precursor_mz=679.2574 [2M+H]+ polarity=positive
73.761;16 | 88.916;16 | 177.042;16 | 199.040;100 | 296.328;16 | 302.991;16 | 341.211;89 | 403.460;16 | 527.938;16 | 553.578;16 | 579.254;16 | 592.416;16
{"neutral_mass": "339.1253", "formula": "C15H21N3O4S", "precursor_ion": "C30H43N6O8S2+", "instrument": "Bruker timsTOF Pro 2", "collision_energy": "60 eV", "ccs": "251.7"}
